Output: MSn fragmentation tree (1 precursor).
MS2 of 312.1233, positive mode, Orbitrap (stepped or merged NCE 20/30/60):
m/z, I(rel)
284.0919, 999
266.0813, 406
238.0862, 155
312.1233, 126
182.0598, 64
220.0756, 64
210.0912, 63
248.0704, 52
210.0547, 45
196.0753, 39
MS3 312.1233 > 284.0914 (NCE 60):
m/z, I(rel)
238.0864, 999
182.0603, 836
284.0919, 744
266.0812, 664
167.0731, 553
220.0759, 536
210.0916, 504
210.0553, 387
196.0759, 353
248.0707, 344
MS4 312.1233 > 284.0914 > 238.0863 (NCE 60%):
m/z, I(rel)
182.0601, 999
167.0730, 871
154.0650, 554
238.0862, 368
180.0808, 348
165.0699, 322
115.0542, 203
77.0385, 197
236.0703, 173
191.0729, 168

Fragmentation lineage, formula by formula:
C18H18NO4+ -(C2H4)-> C16H14NO4+ -(CH2O2)-> C15H12NO2+
Adduct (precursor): [M+H]+. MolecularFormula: C18H17NO4. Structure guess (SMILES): CCOC(=O)c1cc2c(n(-c3ccccc3)c1=O)CCCC2=O.
